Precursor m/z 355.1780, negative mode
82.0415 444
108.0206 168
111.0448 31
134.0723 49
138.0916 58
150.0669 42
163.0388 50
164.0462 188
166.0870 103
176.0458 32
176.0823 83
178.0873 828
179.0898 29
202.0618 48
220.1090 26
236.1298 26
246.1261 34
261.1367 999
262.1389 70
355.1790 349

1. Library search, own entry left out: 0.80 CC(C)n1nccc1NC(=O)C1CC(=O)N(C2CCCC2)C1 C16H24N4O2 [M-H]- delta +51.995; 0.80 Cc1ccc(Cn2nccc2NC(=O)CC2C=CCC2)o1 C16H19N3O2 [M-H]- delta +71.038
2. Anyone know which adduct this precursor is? [M-H]-
3. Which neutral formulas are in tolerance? C19H24N4O3 (+1.2 ppm), C17H21FN8 (-5.7 ppm), C17H23F3N4O (+8.1 ppm), C16H34ClO4P (-8.6 ppm), C19H29FO3S (+8.8 ppm); 51 CHNOPSFCl formulas within 10 ppm
4. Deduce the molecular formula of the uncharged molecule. C19H24N4O3
5. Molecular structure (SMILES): Cc1ccc(Cn2nccc2NC(=O)C2CC(=O)N(C3CCCC3)C2)o1
6. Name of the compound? 1-cyclopentyl-N-{1-[(5-methylfuran-2-yl)methyl]-1H-pyrazol-5-yl}-5-oxopyrrolidine-3-carboxamide
7. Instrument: Bruker timsTOF Pro 2
8. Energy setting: 40 eV
9. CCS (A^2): 192.6
